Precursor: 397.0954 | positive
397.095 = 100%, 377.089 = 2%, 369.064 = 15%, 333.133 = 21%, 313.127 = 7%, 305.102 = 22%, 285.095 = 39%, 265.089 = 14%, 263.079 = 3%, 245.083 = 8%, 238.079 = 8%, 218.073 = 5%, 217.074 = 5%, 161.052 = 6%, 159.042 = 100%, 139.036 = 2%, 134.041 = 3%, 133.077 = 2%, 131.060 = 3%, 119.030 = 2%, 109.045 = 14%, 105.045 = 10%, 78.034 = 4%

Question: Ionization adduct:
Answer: [M+H]+
Question: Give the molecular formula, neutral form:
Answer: C17H15F3N4O2S
Question: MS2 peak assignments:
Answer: 369.064 C15H12F3N4O2S+; 159.042 C8H6F3+; 109.045 C7H6F+; 78.034 C5H4N+
Question: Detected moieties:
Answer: sulfone, benzene ring, pyridine, trifluoromethyl
Question: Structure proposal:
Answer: c1ccc(CS(=O)(=O)c2nnc(-c3ccccn3)n2CC)cc1C(F)(F)F
Question: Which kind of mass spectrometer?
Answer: Bruker timsTOF Pro 2
Question: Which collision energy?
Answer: stepped 20/40/60 eV
